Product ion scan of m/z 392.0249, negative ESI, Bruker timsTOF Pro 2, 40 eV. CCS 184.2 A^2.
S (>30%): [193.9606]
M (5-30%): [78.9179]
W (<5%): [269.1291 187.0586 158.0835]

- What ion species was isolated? [M-H]-
- Assigned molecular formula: C16H16BrN3O4
- What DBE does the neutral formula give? 10
- What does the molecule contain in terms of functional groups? carboxylic acid; amide; benzene ring; morpholine; pyrazole; aryl bromide
- Enter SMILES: Cc1cc(C(=O)N2CCOC(C(=O)O)C2)nn1-c1ccc(Br)cc1
- What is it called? 4-[1-(4-bromophenyl)-5-methyl-1H-pyrazole-3-carbonyl]morpholine-2-carboxylic acid
